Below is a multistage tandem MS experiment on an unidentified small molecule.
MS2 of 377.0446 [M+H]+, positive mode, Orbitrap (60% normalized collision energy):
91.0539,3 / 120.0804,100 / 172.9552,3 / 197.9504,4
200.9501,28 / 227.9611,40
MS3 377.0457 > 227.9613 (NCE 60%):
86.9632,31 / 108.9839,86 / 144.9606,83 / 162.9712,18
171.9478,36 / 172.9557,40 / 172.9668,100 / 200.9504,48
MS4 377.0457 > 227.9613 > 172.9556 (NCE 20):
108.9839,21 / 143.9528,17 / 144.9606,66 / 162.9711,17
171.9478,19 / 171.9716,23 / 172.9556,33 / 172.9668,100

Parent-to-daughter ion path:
C18H15Cl2N2O3+ -(C9H11NO)-> C9H4Cl2NO2+ -(C2HNO)-> C7H3Cl2O+
1. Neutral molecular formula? C18H14Cl2N2O3
2. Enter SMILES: CC(=O)N(CN1C(=O)c2cc(Cl)c(Cl)cc2C1=O)c1ccccc1C
3. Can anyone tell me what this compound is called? N-[(5,6-dichloro-1,3-dioxo-1,3-dihydro-2H-isoindol-2-yl)methyl]-N-(2-methylphenyl)acetamide
